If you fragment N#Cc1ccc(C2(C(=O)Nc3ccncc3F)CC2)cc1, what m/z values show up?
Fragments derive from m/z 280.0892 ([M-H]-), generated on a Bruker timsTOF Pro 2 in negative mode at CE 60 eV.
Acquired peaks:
moz 111.0378 | intensity 39 | ion C5H4FN2-; moz 116.0503 | intensity 9 | ion C8H6N-; moz 133.0401 | intensity 10 | ion C7H5N2O-; moz 140.0498 | intensity 100 | ion C10H6N-; moz 142.0677 | intensity 4
